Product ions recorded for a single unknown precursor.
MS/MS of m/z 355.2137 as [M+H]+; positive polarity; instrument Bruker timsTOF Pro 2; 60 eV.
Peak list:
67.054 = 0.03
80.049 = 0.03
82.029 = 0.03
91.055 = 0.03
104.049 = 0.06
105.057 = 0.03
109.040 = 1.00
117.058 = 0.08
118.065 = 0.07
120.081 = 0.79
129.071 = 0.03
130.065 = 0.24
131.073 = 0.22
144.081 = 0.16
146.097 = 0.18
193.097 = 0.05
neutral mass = 354.2056
formula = C20H26N4O2
groups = amide, pyridine, piperidine, pyrazole
smiles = Cc1c(C(=O)N2CCCC(c3ccncc3)C2)cnn1C1CCOCC1
